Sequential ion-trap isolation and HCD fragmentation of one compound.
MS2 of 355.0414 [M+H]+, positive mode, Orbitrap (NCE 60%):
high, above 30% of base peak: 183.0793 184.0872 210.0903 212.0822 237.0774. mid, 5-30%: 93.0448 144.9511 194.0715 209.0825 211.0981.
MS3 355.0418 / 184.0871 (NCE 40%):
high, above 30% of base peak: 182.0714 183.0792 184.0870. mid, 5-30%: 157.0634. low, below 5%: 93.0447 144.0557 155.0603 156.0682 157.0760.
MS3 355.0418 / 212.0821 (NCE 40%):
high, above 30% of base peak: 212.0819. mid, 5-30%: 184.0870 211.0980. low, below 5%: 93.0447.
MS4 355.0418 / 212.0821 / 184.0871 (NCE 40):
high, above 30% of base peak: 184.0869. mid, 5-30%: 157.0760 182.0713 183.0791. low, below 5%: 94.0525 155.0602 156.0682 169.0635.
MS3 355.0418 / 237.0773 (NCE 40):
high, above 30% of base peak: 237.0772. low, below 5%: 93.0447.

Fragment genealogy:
C17H12ClN4OS+, minus C4H3ClS gives C13H9N4O+
{"formula": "C17H11ClN4OS", "smiles": "c1c(Cl)csc1C(=O)Nc1ccc(-c2nc3ccncc3[nH]2)cc1"}
